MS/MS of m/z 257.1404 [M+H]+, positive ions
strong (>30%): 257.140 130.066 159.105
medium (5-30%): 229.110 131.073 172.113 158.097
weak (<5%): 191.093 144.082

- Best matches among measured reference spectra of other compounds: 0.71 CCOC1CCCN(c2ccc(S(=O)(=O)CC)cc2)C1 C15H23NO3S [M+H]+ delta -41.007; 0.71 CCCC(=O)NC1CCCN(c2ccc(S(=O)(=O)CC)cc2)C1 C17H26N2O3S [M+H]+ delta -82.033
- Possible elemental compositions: C14H16N4O (+2.8 ppm), C10H21FO6 (+3.5 ppm), C11H22F2O2S (+8.8 ppm); 14 CHNOPSFCl formulas within 10 ppm
- Deduce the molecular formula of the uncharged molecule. C14H16N4O
- SMILES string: C1CCC12CN(Cc1nc(=O)[nH][nH]1)c1ccccc12
- Instrument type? Bruker timsTOF Pro 2
- Which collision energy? 20 eV
- CCS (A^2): 159.1
